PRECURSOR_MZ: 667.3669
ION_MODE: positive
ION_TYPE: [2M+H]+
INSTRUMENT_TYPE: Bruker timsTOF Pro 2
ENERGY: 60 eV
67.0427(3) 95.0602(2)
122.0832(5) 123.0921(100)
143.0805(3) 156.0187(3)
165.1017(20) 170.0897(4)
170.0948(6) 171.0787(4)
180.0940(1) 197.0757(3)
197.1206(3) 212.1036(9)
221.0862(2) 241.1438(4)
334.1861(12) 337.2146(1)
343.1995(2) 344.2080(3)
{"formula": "C16H23N5O3", "smiles": "C1C(OCc2nc(C)no2)CN1C(=O)CC(C)c1c(C)n[nH]c1C"}
